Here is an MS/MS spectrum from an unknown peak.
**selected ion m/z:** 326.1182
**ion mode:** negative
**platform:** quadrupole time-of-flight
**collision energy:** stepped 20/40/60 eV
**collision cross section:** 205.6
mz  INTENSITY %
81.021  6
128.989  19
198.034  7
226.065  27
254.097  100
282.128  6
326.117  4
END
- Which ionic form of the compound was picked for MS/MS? [M-H]-
- So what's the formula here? C14H21N3O4S
- Substructures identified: carboxylic acid; tertiary amine; sulfonamide; piperazine
- Predicted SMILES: CCn1cc(S(=O)(=O)N2CCN(C3CC3)CC2)cc1C(=O)O
